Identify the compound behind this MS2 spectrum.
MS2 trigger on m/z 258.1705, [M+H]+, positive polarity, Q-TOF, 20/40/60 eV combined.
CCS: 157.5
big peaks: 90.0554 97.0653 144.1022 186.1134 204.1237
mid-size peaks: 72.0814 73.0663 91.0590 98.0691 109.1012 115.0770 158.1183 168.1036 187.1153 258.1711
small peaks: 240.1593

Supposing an [M+H]+ ion, M works out to 258.1705 - 1.0073 = 257.1632 Da.
Candidates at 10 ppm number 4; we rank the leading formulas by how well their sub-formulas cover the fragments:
C13H23NO4 +2.0 ppm, 94%
C11H20FN5O -7.6 ppm, 57%
C14H19N5 -3.2 ppm, 37%
C14H24FNS +7.3 ppm, 14%
Anyone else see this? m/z 168.1036 fits C9H14NO2+ from C13H23NO4 but nothing from C11H20FN5O.
Best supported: C13H23NO4, mass error +2.0 ppm, RDBE 3.
Diagnostic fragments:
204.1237 C9H18NO4+, loss of C4H6
186.1134 C9H16NO3+, loss of C4H8O
168.1036 C9H14NO2+, loss of C4H10O2
144.1022 C7H14NO2+, loss of C6H10O2
97.0653 C6H9O+, loss of C7H15NO3
90.0554 C3H8NO2+, loss of C10H16O2
73.0663 C4H9O+, loss of C9H15NO3
Rough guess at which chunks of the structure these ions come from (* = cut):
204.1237 *OC(C)C(=O)NC(C)(CC)CC(=O)O
186.1134 *C(C)C(=O)NC(C)(CC)CC(=O)O
144.1022 *NC(=O)C(C)OCC1CC1
97.0653 *C(C)OCC1CC1
Here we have 3-[2-(cyclopropylmethoxy)propanamido]-3-methylpentanoic acid, C13H23NO4, whose SMILES is CCC(C)(CC(=O)O)NC(=O)C(C)OCC1CC1.
